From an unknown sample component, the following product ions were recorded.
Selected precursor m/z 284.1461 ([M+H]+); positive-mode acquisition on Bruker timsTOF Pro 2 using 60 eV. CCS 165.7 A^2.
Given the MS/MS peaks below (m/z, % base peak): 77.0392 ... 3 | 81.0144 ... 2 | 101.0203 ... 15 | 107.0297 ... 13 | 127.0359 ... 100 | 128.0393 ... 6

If [M+H]+ is correct, the neutral compound is 284.1461 - 1.0073 = 283.1388 Da.
Candidates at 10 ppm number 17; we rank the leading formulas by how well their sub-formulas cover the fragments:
C15H19F2NO2 +1.5 ppm, 96%
C10H17N7O3 -1.6 ppm, 85%
C11H26NO3PS +6.1 ppm, 77%
Since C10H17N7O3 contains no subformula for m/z 107.0297, and C15H19F2NO2 yields C7H4F+, the latter is preferred.
C15H19F2NO2 was retained as the molecular formula: +1.5 ppm, RDBE 6, best fragment agreement.
Peak-by-peak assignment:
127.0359 C7H5F2+, loss of C8H15NO2
107.0297 C7H4F+, loss of C8H16FNO2
Hence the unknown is OC(=O)CCC1CCN(Cc2ccc(F)cc2F)CC1, corresponding to C15H19F2NO2.
